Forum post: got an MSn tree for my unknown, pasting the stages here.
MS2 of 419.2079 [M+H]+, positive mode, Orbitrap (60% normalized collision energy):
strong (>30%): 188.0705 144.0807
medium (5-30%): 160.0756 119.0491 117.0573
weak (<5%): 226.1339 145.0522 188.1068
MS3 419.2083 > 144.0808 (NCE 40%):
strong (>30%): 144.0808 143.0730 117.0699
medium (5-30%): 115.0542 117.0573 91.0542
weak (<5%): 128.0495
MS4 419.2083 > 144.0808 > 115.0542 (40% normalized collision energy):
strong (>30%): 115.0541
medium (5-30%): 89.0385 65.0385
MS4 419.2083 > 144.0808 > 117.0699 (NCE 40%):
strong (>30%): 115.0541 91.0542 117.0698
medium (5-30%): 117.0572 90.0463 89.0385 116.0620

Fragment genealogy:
C24H27N4O3+ -(C14H17N3O3)-> C10H10N+ -(CH3N)-> C9H7+
C24H27N4O3+ -(C14H17N3O3)-> C10H10N+ -(CHN)-> C9H9+
FORMULA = C24H26N4O3
SMILES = COc1ccc2c(c1)cc(C(=O)NC(C)C(=O)NCCc1c[nH]c3ccccc13)n2C
